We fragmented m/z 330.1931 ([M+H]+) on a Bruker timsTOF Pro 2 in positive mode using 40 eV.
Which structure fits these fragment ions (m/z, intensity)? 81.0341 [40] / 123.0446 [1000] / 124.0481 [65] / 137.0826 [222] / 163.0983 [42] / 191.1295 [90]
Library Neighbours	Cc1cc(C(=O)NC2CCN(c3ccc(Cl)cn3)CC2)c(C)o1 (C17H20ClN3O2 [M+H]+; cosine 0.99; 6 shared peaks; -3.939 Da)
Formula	C17H23N5O2
Precursor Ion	C17H24N5O2+
Fragments	191.1295 C10H15N4+; 137.0826 C6H9N4+; 123.0446 C7H7O2+
Smiles	c1c(NC)ncnc1N1CCC(NC(=O)c2cc(C)oc2C)CC1
